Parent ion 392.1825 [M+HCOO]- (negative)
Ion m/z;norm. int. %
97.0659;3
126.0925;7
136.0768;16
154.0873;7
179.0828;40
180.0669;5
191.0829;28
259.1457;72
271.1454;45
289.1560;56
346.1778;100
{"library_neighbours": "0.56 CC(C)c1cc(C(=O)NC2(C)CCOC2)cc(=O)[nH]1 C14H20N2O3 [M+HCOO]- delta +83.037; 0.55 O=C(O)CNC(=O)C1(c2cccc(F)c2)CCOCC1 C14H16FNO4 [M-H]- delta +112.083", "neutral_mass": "347.1845", "formula": "C18H25N3O4", "precursor_ion": "C19H26N3O6-", "smiles": "CNC(=O)C12CCOCC1CN(C(=O)c1cc(O)nc(C(C)C)c1)C2", "instrument": "Bruker timsTOF Pro 2", "collision_energy": "40 eV", "ccs": "195.2"}
